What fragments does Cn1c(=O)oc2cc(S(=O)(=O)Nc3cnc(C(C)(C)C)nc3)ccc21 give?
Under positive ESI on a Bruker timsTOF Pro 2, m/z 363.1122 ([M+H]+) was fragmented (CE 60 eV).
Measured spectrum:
abundant: 136.0876 [C7H10N3+],109.0765 | less abundant: 150.1030 [C8H12N3+],123.0925 [C7H11N2+],69.0458
CCS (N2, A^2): 191.8
